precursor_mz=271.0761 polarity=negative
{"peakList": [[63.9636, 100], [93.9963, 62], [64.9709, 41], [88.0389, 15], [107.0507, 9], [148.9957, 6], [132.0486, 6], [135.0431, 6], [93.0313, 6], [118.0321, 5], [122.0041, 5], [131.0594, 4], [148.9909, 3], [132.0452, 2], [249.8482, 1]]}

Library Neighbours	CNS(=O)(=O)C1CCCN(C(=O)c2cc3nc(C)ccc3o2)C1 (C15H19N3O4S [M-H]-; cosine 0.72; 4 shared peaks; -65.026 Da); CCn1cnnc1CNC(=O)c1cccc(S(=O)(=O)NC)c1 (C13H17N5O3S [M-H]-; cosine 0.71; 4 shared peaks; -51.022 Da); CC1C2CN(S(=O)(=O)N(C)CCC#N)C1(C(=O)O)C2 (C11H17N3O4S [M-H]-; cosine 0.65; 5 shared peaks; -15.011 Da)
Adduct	[M-H]-
Neutral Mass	272.0831
Formula	C11H16N2O4S
Smiles	CNS(=O)(=O)c1cccc(CNC(=O)COC)c1
Name	2-methoxy-N-{[3-(methylsulfamoyl)phenyl]methyl}acetamide
Instrument	Bruker timsTOF Pro 2
Collision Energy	60 eV
Ccs	163.0
